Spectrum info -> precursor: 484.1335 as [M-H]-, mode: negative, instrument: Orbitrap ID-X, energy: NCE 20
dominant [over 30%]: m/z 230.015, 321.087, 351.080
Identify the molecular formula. C27H23N3O4S. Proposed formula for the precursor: C27H22N3O4S-. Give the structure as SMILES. COc1cccc(Cn2c(SCC(=O)NCc3ccccc3)nc3c(oc4ccccc43)c2=O)c1.
